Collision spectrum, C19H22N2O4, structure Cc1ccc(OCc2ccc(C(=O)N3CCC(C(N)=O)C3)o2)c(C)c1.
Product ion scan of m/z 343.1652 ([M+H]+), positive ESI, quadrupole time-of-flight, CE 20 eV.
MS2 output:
# m/z	Abundance
81.0340	6
176.0716	3
193.0981	7
221.0927	100
Collision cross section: 183.2
